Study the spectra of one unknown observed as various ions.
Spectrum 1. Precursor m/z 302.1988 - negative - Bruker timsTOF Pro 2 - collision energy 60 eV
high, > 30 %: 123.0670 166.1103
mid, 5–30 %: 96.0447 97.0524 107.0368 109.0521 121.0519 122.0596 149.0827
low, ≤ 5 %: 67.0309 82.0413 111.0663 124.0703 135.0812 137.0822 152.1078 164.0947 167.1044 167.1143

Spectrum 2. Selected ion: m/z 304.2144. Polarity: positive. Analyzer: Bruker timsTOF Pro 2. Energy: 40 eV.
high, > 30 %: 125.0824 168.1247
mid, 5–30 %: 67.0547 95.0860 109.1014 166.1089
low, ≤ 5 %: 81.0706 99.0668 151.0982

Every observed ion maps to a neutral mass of 303.2061 from 302.1988 as [M-H]-; 303.2071 from 304.2144 as [M+H]+.
Determine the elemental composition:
C16H25N5O
Exercise: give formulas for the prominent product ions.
from the [M+H]+ precursor, 168.1247 C7H14N5+, 125.0824 C5H9N4+, 109.1014 C8H13+, 95.0860 C7H11+, 67.0547 C5H7+
Top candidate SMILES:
Cc1n[nH]c(N2CCN(C(=O)CC3CC4CCC3C4)CC2)n1
What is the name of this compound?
2-{bicyclo[2.2.1]heptan-2-yl}-1-[4-(3-methyl-1H-1,2,4-triazol-5-yl)piperazin-1-yl]ethan-1-one
